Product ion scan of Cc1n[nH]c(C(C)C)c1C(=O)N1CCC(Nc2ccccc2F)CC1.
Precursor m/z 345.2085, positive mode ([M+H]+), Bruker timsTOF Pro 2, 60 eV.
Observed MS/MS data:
intense, over 30%: 109.040 [C5H5N2O+] 122.040 [C7H5FN+] 123.054 [C6H7N2O+] 123.092 [C7H11N2+] 135.053 136.061 151.087 [C8H11N2O+]
moderate, 5 to 30%: 83.061 [C4H7N2+] 95.060 [C5H7N2+] 109.076 [C6H9N2+] 133.076 [C8H9N2+] 150.072 [C9H9FN+]
CCS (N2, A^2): 192.6
